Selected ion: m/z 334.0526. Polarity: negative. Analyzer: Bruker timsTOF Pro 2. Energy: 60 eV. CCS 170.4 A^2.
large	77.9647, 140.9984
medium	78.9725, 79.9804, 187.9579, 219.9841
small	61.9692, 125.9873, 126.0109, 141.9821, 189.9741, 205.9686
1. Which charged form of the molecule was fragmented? [M-H]-
2. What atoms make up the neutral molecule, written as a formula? C13H18ClNO5S
3. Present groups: carboxylic acid, methoxy, sulfonamide, benzene ring, aryl chloride
4. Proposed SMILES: COc1cc(Cl)ccc1S(=O)(=O)NCC(C(=O)O)C(C)C
